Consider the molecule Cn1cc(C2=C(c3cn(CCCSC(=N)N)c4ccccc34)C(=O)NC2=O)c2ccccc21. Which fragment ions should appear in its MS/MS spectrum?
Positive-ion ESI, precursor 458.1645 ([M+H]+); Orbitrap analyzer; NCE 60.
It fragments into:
medium (5–30 %) | 106.0649	156.0819	170.0965	180.0814	195.0918	257.0530	263.0823	271.0561	282.1166	296.1309	309.1404
tall (> 30 %) | 118.0651	169.0760	252.0571	283.1238	311.1181	311.1554	348.0599
